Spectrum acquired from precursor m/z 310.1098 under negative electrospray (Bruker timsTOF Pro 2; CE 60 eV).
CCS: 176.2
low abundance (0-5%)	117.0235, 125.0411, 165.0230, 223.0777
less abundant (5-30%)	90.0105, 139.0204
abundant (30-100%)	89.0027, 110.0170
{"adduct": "[M-H]-", "neutral_mass": "311.1169", "precursor_ion": "C15H17FNO5-", "fragments": "139.0204 C7H4FO2-, 125.0411 C7H6FO-, 110.0170 C6H3FO-, 90.0105 C6H2O-, 89.0027 C6HO-", "formula": "C15H18FNO5", "rdbe": "7", "groups": "carboxylic acid, amide, methoxy, benzene ring, aryl fluoride", "smiles": "COc1cc(C(=O)NC(C(=O)O)C2CCOCC2)ccc1F", "name": "2-[(4-fluoro-3-methoxyphenyl)formamido]-2-(oxan-4-yl)acetic acid"}
